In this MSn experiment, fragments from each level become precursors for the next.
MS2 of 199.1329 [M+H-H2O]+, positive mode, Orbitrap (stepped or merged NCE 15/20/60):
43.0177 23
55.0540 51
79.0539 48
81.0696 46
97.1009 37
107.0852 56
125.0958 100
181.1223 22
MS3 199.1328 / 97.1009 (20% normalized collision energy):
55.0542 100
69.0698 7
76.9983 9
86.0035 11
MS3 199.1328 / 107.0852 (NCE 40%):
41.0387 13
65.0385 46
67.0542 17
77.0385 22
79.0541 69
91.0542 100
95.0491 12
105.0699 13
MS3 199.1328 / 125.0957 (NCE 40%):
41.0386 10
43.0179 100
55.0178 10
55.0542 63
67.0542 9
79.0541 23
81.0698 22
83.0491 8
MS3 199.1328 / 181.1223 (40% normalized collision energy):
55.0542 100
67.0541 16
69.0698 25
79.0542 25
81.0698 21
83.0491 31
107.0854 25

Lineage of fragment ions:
C11H19O3+, minus C4H6O3 gives C7H13+
C11H19O3+, minus C3H8O3 gives C8H11+
C11H19O3+, minus C3H6O2 gives C8H13O+
C11H19O3+, minus H2O gives C11H17O2+
1. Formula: C11H20O4
2. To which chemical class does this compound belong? Organoheterocyclic compounds > Oxolanes
3. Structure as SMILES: CCC(O)CC1CCC(C(C)C(=O)O)O1
4. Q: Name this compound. Homononactinic acid
